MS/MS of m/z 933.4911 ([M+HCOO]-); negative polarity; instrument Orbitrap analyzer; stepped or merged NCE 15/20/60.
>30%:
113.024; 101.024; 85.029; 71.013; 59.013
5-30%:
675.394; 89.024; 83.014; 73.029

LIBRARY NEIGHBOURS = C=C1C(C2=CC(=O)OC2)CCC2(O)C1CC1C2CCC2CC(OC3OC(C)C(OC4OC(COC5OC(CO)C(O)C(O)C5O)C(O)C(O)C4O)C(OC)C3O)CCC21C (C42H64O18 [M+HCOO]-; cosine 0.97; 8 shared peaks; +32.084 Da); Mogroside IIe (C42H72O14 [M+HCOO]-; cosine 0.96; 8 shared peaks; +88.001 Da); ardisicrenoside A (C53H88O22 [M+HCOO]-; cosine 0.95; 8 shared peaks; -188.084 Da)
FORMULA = C41H76O20
PRECURSOR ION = C42H77O22-
FRAGMENTS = 113.024 C5H5O3-; 101.024 C4H5O3-; 85.029 C4H5O2-; 71.013 C3H3O2-; 59.013 C2H3O2-
DIAGNOSTIC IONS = 113.024 = hexuronic-acid or hexose ring fragment; 59.013 = acetate or sugar cross-ring ion
CLASS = Fatty Acyls / Fatty acyl glycosides
SMILES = C1(O)C(O)C(CO)OC(OC(CCCCCCCCCCCC(CCCCCC(C)OC2OC(CO)C(O)C(O)C2O)OC2OC(CO)C(O)C(O)C2O)CC(=O)OC)C1O
